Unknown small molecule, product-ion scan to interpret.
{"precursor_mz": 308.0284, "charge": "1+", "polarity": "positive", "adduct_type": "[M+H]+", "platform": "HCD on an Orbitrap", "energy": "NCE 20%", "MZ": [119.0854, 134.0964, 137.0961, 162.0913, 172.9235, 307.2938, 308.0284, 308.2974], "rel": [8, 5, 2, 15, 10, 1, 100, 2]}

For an [M+H]+ ion, the uncharged species has mass 308.0284 - 1.0073 = 307.0211 Da.
The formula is C14H14BrNO2 (+1.1 ppm, RDBE 8).
Here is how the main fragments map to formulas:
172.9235 C5H2BrO2+, loss of C9H13N
162.0913 C10H12NO+, loss of C4H3BrO
134.0964 C9H12N+, loss of C5H3BrO2
119.0854 C9H11+, loss of C5H4BrNO2
These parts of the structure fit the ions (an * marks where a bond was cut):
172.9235 *C(=O)c1ccc(Br)o1
162.0913 *C(=O)Nc1c(C)cc(C)cc1C
134.0964 *Nc1c(C)cc(C)cc1C
119.0854 *c1c(C)cc(C)cc1C
Identity: 5-bromo-N-mesityl-2-furamide, C14H14BrNO2, structure Cc1cc(C)c(NC(=O)c2ccc(Br)o2)c(C)c1.
